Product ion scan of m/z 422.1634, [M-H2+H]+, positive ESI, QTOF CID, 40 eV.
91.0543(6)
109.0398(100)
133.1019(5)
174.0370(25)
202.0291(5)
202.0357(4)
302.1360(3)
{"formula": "C22H25N5O2S", "fragments": "174.0370 C10H8NS+, 109.0398 C5H5N2O+, 91.0543 C7H7+", "smiles": "Cn1cc(C(=O)NCC2CCN(C(=O)c3cnc(Cc4ccccc4)s3)CC2)cn1", "name": "N-{[1-(2-benzyl-1,3-thiazole-5-carbonyl)piperidin-4-yl]methyl}-1-methyl-1H-pyrazole-4-carboxamide"}
